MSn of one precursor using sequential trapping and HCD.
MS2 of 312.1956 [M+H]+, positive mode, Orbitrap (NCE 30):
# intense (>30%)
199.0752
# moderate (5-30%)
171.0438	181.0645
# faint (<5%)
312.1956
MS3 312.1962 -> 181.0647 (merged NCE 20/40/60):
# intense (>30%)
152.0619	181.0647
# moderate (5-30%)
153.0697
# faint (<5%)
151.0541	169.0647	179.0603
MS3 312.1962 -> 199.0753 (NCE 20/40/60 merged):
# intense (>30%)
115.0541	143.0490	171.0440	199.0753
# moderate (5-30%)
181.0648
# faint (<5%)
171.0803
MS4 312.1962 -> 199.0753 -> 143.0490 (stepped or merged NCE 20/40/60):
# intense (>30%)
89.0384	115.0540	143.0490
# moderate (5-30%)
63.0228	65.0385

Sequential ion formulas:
C20H26NO2+ -(C7H17NO)-> C13H9O+
C20H26NO2+ -(C7H15N)-> C13H11O2+ -(C3H4O)-> C10H7O+
1. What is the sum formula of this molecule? C20H25NO2
2. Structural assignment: C1CCCC(NC(=O)c2c(OCC)ccc3ccccc23)CC1
